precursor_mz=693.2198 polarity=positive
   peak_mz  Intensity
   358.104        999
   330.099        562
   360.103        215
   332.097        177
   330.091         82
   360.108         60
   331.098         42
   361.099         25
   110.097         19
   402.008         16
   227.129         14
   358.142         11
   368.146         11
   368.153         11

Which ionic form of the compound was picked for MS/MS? [2M+Na]+. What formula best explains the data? C15H18ClN5O2. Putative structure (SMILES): CC1(C)CCC(CNC(=O)c2ccc(-n3cnnn3)cc2Cl)O1. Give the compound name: 2-chloro-N-[(5,5-dimethyloxolan-2-yl)methyl]-4-(1H-1,2,3,4-tetrazol-1-yl)benzamide. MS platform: Bruker timsTOF Pro 2. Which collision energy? stepped 20/40 eV. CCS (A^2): 252.9.
